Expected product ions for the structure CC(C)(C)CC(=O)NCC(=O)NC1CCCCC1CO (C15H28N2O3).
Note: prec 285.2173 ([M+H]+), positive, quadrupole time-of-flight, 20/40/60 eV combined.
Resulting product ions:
95.086 / 59 [C7H11+], 99.081 / 23 [C6H11O+]
112.113 / 28 [C7H14N+], 130.123 / 76 [C7H16NO+]
169.134 / 20 [C9H17N2O+], 267.207 / 100 [C15H27N2O2+]
285.218 / 82 [C15H29N2O3+]
CCS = 170.1
